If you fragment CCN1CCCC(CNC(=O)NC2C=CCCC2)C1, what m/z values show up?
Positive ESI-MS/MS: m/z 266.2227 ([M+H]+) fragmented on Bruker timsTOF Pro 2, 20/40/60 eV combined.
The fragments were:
    72.0807, 0.16 [C4H10N+]
    79.0543, 0.06 [C6H7+]
    81.0699, 0.11 [C6H9+]
    98.0968, 0.03 [C6H12N+]
    124.1125, 0.06 [C8H14N+]
    126.1282, 0.21 [C8H16N+]
    141.1026, 0.02 [C7H13N2O+]
    143.1549, 0.10 [C8H19N2+]
    169.1342, 1.00 [C9H17N2O+]
    266.2233, 0.43 [C15H28N3O+]
